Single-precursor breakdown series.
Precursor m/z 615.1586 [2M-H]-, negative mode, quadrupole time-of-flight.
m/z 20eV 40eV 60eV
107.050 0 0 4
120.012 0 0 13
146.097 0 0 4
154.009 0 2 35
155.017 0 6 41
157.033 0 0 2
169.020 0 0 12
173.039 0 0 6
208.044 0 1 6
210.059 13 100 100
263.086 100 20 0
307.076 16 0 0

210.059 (C10H12NO2S-) becomes the base peak at high energy, while 263.086 (C13H15N2O2S-) holds that role at low energy.
What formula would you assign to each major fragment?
307.076 C14H15N2O4S-, 263.086 C13H15N2O2S-, 210.059 C10H12NO2S-, 155.017 C7H7O2S-, 120.012 C3H6NO2S-
Based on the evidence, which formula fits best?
C14H16N2O4S
Which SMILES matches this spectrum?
C=CCN(CCC#N)S(=O)(=O)c1cccc(CC(=O)O)c1
